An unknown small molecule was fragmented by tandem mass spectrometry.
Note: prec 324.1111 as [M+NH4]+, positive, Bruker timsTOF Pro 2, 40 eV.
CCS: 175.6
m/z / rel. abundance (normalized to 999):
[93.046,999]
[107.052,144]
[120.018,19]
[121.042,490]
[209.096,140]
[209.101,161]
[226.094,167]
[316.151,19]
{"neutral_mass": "306.0787", "precursor_ion": "C13H18N5O3S+", "fragments": "93.046 C5H5N2+", "formula": "C13H14N4O3S", "rdbe": "9", "groups": "amide; sulfonamide; benzene ring", "smiles": "c1cc(CS(N)(=O)=O)ccc1NC(=O)c1cnc(C)cn1"}
